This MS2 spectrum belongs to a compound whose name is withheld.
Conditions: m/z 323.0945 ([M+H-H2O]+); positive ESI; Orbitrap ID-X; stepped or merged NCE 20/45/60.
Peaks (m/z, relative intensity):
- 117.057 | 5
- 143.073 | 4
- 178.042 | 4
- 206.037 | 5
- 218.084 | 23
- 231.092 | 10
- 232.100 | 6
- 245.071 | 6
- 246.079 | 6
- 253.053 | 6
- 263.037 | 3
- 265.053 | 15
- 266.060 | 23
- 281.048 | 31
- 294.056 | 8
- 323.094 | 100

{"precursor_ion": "C19H16ClN2O+", "fragments": "294.056 C17H11ClN2O+; 281.048 C16H10ClN2O+; 265.053 C16H10ClN2+; 253.053 C15H10ClN2+; 246.079 C16H10N2O+; 245.071 C16H9N2O+; 231.092 C16H11N2+; 218.084 C15H10N2+", "formula": "C19H17ClN2O2", "rdbe": "12", "smiles": "c1ccc2[nH]cc(C3(O)C(=O)N(CCC)c4ccc(Cl)cc43)c2c1"}
